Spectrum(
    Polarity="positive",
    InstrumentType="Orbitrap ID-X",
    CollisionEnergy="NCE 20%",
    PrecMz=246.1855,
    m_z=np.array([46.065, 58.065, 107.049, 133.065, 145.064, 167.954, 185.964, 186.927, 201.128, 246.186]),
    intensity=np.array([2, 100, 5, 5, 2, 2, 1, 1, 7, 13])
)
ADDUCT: [M+H-H2O]+
NEUTRAL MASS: 263.1885
CANDIDATE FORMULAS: C16H25NO2 (+1.0 ppm), C9H25N7S (-1.6 ppm), C13H26FNO3 (-3.4 ppm), C11H26ClN5 (+4.2 ppm)
FORMULA: C16H25NO2
FRAGMENTS: 201.128 C14H17O+, 107.049 C7H7O+, 58.065 C3H8N+
RDBE: 5
SMILES: CN(C)CC(c1ccc(O)cc1)C1(O)CCCCC1
NAME: Desvenlafaxine
